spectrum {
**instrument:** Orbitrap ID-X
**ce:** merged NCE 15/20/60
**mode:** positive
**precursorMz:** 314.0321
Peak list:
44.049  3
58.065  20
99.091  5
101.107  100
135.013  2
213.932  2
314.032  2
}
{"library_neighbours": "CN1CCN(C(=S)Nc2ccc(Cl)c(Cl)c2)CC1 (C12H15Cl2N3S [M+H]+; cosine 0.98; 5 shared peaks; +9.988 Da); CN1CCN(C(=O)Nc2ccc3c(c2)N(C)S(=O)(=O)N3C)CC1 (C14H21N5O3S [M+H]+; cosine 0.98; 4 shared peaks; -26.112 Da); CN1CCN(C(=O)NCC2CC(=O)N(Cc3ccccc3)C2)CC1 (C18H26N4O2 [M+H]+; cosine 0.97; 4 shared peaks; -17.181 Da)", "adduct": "[M+H]+", "formula": "C12H16BrN3S", "precursor_ion": "C12H17BrN3S+", "smiles": "CN1CCN(C(=S)Nc2ccc(Br)cc2)CC1"}
